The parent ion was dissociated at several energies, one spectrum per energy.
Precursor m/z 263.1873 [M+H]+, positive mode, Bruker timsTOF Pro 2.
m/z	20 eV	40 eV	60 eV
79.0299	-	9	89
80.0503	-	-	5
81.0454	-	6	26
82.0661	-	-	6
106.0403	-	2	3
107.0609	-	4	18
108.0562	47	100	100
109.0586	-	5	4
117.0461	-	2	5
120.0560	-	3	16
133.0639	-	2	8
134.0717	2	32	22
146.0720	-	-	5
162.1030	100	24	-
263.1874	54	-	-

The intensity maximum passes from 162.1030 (C9H12N3+) at low energy to 108.0562 (C5H6N3+) at high energy.
FRAGMENTS: 162.1030 C9H12N3+; 134.0717 C7H8N3+; 120.0560 C6H6N3+; 108.0562 C5H6N3+; 107.0609 C6H7N2+; 81.0454 C4H5N2+; 79.0299 C4H3N2+
FORMULA: C14H22N4O
SMILES: c1nccnc1N1CCC(N2CCOC(C)C2)CC1
